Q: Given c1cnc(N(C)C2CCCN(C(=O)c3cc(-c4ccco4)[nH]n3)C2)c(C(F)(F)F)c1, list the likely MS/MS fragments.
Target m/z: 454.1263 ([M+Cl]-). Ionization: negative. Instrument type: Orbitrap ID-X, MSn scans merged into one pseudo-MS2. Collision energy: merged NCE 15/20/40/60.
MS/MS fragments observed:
s, > 30 % | 175.0486 [C7H6F3N2-]
m, 5–30 % | 135.0363 [C7H4FN2-], 242.0930, 418.1496 [C20H19F3N5O2-]
w, ≤ 5 % | 133.0405 [C7H5N2O-], 155.0427 [C7H5F2N2-]
